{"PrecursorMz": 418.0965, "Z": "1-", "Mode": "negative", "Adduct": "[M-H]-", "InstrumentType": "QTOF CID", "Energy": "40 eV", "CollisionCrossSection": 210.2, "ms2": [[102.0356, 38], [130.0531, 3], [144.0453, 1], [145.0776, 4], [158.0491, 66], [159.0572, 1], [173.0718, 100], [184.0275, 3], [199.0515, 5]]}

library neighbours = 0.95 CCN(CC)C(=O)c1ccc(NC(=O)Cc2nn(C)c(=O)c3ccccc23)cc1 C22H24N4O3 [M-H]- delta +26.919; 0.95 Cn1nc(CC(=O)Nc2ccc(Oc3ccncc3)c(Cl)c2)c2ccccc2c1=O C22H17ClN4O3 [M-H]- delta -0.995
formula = C23H18ClN3O3
precursor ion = C23H17ClN3O3-
name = N-[4-(2-chlorophenoxy)phenyl]-2-(3-methyl-4-oxo-3,4-dihydrophthalazin-1-yl)acetamide
smiles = Cn1nc(CC(=O)Nc2ccc(Oc3ccccc3Cl)cc2)c2ccccc2c1=O
